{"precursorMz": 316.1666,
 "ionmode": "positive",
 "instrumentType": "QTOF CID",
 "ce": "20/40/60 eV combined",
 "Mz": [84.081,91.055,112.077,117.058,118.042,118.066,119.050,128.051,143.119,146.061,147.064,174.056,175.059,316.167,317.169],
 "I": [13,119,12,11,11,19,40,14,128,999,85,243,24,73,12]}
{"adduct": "[M+H]+", "formula": "C17H21N3O3", "groups": "amide, lactam, benzene ring, piperidine", "smiles": "CNC(=O)C1CCCN(C(=O)CN2Cc3ccccc3C2=O)C1"}
